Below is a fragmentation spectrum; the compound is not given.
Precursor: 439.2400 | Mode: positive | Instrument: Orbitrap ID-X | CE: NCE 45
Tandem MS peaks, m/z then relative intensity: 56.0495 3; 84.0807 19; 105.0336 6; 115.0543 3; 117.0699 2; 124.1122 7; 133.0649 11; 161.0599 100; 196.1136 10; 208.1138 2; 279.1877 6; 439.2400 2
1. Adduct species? [M+H]+
2. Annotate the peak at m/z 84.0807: C5H10N+
3. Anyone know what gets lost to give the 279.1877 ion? C10H8O2
4. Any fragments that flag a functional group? 105.0336 = benzoyl, 84.0807 = tetrahydropyridinium (piperidine type)
5. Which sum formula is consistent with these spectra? C26H31FN2O3
6. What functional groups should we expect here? amide, ketone, tertiary amine, benzene ring, piperidine, aryl fluoride
7. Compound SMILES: O=C(CCC(=O)N1CCC(N2CCC(Oc3ccccc3F)CC2)CC1)c1ccccc1
